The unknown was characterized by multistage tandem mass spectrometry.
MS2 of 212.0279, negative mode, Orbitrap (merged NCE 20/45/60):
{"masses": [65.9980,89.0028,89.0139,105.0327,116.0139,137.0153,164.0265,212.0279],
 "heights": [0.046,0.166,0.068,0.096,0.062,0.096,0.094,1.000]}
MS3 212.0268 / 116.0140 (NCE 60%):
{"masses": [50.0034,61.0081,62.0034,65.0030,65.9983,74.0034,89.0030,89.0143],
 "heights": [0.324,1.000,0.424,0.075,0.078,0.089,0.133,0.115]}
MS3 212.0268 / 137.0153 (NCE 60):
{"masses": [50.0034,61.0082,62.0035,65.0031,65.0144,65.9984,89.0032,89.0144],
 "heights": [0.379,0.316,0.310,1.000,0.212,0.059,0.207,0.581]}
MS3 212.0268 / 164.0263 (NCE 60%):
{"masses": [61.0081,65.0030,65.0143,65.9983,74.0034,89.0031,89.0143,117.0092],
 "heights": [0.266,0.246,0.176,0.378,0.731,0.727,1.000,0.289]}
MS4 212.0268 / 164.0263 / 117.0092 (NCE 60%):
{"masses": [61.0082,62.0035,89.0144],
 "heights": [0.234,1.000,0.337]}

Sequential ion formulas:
C8H4F2N3O2-, minus CHFO gives C7H3FN3O-, minus CH2FN gives C6HN2O-
Q: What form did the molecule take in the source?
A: [M-H]-
Q: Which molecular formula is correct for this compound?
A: C8H5F2N3O2
Q: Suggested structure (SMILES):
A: O=C(O)c1cnc2ccnn2c1C(F)F
Q: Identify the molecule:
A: 7-(difluoromethyl)pyrazolo[1,5-a]pyrimidine-6-carboxylic acid
